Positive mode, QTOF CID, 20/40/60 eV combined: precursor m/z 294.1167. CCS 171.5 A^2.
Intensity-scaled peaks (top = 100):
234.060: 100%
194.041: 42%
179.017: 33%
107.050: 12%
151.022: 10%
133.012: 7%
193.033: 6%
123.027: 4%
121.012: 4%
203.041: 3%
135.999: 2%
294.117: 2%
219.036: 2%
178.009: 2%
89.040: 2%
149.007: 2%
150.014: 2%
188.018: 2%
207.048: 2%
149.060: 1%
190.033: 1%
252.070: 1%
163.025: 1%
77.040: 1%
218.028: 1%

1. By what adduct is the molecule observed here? [M+H]+
2. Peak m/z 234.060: C12H12NO2S+
3. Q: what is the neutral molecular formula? C15H19NO3S
4. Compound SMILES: COc1ccc(-c2csc(COC(C)C)n2)cc1OC
